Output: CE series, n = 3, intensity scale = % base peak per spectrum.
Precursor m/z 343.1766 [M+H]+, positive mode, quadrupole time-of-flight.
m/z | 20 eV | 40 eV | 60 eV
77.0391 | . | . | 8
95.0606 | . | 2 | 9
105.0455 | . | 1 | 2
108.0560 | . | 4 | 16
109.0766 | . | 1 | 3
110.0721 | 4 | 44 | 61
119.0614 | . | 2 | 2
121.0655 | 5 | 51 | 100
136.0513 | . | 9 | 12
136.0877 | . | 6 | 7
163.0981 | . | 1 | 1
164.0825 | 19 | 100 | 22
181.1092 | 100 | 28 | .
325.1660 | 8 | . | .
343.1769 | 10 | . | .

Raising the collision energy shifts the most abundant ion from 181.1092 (C8H13N4O+) to 121.0655 (C8H9O+).
{"fragments": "181.1092 C8H13N4O+, 164.0825 C8H10N3O+, 136.0513 C6H6N3O+, 121.0655 C8H9O+, 110.0721 C5H8N3+, 108.0560 C5H6N3+", "formula": "C18H22N4O3", "smiles": "COc1ccc(CCC(=O)NC2CCN(c3cnn(C)c3)C2=O)cc1"}
